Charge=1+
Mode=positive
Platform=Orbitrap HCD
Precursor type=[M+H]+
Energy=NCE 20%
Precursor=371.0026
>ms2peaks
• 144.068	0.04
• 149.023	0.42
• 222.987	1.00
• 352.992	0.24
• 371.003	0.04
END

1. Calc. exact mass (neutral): 369.9953
2. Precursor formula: C17H12BrN2O3+
3. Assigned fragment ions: 352.992 C17H10BrN2O2+, 222.987 C9H8BrN2+, 149.023 C8H5O3+, 144.068 C9H8N2+
4. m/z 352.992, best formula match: C17H10BrN2O2+
5. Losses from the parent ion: H2O (water) to 352.992
6. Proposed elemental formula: C17H11BrN2O3
7. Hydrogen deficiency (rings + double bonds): 13
8. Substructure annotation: carboxylic acid; amide; benzene ring; pyridine; aryl bromide
9. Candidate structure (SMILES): O=C(O)c1ccccc1C(=O)Nc1ccc(Br)c2cccnc12
